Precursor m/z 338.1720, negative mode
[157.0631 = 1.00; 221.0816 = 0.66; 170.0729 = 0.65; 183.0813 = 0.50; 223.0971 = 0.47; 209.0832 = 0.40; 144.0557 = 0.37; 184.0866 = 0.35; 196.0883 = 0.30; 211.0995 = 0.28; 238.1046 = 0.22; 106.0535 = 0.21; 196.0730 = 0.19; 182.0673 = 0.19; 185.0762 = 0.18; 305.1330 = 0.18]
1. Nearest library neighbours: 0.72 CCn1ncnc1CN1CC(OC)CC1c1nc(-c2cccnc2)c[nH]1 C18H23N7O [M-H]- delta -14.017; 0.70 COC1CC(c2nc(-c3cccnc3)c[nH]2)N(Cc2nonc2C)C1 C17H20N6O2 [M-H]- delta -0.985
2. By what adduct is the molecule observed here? [M-H]-
3. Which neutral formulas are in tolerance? C17H21N7O (-4.4 ppm), C16H28ClF2NO2 (+4.8 ppm), C14H22FN7O2 (-7.7 ppm), C16H34ClNS2 (-8.4 ppm); 32 CHNOPSFCl formulas within 10 ppm
4. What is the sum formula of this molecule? C17H21N7O
5. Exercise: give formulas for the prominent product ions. 223.0971 C13H11N4-; 221.0816 C13H9N4-; 170.0729 C10H8N3-
6. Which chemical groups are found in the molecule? methoxy, tertiary amine, pyridine, pyrrolidine, imidazole
7. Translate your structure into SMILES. COC1CC(c2nc(-c3cccnc3)c[nH]2)N(Cc2cnnn2C)C1
8. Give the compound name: 3-{2-[(2S,4R)-4-methoxy-1-[(1-methyl-1H-1,2,3-triazol-5-yl)methyl]pyrrolidin-2-yl]-1H-imidazol-4-yl}pyridine
9. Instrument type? Bruker timsTOF Pro 2
10. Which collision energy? 40 eV
11. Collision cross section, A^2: 194.2
